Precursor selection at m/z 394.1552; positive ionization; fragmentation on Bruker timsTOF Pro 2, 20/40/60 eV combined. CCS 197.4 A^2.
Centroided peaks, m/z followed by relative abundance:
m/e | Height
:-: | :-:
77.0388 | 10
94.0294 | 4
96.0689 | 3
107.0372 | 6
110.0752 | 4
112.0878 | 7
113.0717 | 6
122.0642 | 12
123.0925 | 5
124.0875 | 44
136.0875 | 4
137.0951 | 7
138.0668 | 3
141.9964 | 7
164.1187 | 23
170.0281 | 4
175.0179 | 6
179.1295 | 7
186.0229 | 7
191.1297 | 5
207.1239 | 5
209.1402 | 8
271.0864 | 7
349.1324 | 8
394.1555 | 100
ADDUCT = [M+H]+
NEUTRAL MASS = 393.1471
FRAGMENTS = 349.1324 C16H21N4O3S+; 209.1402 C10H17N4O+; 186.0229 C7H8NO3S+; 164.1187 C9H14N3+; 124.0875 C6H10N3+
NEUTRAL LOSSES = CH3NO (formamide (or NH3 + CO)) to 349.1324
FORMULA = C17H23N5O4S
RDBE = 9
GROUPS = lactam, sulfonamide, pyridine, pyrazole
SMILES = CCOc1ccc(S(=O)(=O)NC2CCCN(c3cc(C)nn3C)C2=O)cn1
